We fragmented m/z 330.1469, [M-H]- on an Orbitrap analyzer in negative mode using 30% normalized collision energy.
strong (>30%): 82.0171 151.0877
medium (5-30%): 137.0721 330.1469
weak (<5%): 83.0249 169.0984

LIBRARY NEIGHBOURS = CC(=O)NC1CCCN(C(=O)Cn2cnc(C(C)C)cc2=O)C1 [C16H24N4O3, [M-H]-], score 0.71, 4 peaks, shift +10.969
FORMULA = C17H21N3O4
FRAGMENTS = 151.0877 C8H11N2O-; 137.0721 C7H9N2O-
SMILES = COc1cc(NC(=O)Cn2cnc(C(C)C)cc2=O)cc(OC)c1
